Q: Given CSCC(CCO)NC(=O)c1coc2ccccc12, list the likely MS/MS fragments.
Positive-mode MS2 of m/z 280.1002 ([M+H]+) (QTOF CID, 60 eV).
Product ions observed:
145.0288;0.66 / 117.0333;0.11 / 89.0386;1.00 /
86.0184;0.02 / 85.0100;0.03 / 63.0228;0.02
